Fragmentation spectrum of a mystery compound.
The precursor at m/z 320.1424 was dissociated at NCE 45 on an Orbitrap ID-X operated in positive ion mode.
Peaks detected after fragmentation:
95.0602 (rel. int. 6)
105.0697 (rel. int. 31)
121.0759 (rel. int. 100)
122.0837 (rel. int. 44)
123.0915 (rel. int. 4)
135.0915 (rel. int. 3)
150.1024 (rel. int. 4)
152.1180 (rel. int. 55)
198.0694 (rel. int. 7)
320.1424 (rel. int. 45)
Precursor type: [M+H]+
Neutral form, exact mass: 319.1354
What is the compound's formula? C16H21N3O2S
What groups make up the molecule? sulfonamide; benzene ring; pyrazole
Canonical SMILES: Cc1cnn(CC2CN(S(=O)(=O)CCc3ccccc3)C2)c1
